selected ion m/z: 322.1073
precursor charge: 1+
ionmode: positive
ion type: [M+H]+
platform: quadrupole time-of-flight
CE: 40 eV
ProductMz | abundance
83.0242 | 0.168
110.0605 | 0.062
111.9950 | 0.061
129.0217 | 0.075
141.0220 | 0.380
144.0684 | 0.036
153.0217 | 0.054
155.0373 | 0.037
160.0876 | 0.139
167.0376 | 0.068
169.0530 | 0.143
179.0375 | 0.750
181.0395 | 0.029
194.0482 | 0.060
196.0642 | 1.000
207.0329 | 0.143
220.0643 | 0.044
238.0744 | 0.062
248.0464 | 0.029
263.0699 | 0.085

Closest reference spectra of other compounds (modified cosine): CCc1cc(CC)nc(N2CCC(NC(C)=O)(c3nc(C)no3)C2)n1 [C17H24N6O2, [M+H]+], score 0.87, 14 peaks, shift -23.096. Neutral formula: C14H16ClN5O2. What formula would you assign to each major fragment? 263.0699 C12H12ClN4O+, 207.0329 C10H8ClN2O+, 196.0642 C9H11ClN3+, 179.0375 C9H8ClN2+, 169.0530 C8H10ClN2+, 160.0876 C9H10N3+, 141.0220 C6H6ClN2+, 83.0242 C3H3N2O+. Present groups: amide, pyridine, pyrrolidine, aryl chloride. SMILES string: CC(=O)NC1(c2nc(C)no2)CCN(c2ncccc2Cl)C1.
